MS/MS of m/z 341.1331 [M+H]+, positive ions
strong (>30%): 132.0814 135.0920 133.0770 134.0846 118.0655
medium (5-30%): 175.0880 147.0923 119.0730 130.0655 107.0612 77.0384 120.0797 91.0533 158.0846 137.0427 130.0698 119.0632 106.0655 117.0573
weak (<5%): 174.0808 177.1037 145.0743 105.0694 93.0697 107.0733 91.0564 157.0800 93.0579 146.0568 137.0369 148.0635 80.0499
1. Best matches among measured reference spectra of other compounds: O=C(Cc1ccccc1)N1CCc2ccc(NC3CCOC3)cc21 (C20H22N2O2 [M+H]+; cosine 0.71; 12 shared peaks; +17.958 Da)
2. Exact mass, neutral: 340.1245
3. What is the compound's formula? C19H20N2O2S
4. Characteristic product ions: 91.0533 = benzyl/tropylium; 77.0384 = phenyl
5. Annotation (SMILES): CC(=O)N1CCc2cc(NC(=O)CSc3ccc(C)cc3)ccc21
6. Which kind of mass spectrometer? Bruker timsTOF Pro 2
7. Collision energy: 60 eV
8. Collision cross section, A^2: 190.9
